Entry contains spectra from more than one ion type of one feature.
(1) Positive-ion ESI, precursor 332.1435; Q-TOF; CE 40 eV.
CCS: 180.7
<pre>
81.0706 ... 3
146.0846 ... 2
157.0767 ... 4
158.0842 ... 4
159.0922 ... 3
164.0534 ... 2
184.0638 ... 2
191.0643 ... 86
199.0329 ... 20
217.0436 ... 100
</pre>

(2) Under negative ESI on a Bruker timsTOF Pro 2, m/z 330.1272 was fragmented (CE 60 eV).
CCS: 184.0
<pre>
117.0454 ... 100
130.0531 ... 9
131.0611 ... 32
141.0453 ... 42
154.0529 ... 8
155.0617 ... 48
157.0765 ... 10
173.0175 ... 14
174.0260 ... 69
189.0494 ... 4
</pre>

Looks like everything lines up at 331.1362 from 332.1435 as [M+H]+; 331.1345 from 330.1272 as [M-H]- neutral.
{"formula": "C17H21N3O2S", "fragments": "from the [M+H]+ precursor, 217.0436 C11H9N2OS+; 199.0329 C11H7N2S+; 191.0643 C10H11N2S+; 81.0706 C6H9+", "smiles": "Cc1cc(-c2ncccc2NC(=O)NC2(CO)CCCC2)cs1"}
